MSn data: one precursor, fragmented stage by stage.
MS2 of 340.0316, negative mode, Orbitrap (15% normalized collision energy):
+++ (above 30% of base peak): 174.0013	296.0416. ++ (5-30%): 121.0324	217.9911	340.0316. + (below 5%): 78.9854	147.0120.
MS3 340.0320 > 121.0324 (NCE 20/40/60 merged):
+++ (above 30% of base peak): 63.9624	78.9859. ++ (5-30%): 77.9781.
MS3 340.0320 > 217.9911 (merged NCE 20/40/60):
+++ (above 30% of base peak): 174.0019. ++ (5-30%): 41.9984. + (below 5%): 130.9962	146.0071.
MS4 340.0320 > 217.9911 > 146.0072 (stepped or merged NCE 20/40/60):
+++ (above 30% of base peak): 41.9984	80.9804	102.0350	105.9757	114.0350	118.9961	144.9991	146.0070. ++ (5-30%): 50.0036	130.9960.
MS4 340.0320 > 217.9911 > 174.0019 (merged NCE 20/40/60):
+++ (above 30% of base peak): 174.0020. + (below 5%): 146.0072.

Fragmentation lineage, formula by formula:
C14H14NO5S2- -(C10H5NO3S)-> C4H9O2S-
C14H14NO5S2- -(C4H10O2S)-> C10H4NO3S- -(C2O3)-> C8H4NS-
C14H14NO5S2- -(C4H10O2S)-> C10H4NO3S- -(CO2)-> C9H4NOS-
Question: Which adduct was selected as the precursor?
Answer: [M-H]-
Question: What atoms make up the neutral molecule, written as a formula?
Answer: C14H15NO5S2
Question: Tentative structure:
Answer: CC(C)S(=O)(=O)CC(=O)Nc1ccc2sc(C(=O)O)cc2c1
